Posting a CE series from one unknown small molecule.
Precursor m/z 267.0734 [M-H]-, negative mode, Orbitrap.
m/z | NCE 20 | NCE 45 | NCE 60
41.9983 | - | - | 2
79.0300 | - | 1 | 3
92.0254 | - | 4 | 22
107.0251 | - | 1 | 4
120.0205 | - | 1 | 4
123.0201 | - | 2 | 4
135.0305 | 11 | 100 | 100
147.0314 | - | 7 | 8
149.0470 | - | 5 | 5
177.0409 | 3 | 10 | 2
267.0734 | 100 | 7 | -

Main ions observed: 177.0409 C7H5N4O2-. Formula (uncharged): C10H12N4O5. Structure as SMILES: OCC1OC(n2ncc3c(O)ncnc32)C(O)C1O.
